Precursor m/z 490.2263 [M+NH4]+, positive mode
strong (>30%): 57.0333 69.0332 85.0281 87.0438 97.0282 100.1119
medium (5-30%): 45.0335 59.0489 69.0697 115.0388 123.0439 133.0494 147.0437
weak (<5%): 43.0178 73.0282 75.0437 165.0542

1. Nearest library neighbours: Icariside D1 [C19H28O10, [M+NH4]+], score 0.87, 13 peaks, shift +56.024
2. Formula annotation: C22H32O11
3. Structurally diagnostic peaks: 69.0697 = prenyl cation
4. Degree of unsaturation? 7
5. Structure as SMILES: CC(C)=CCc1cc(OC2OC(COC3OCC(O)(CO)C3O)C(O)C(O)C2O)ccc1O
6. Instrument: Orbitrap ID-X
7. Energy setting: 60% (normalized)
